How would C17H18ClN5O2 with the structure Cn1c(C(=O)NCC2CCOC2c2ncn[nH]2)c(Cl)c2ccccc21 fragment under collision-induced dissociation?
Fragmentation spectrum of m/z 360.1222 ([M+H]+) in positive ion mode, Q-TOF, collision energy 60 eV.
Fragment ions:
122.072 Th / 6 <C6H8N3+>, 123.000 Th / 100, 164.027 Th / 29 <C9H7ClN+>, 192.022 Th / 25 <C10H7ClNO+>
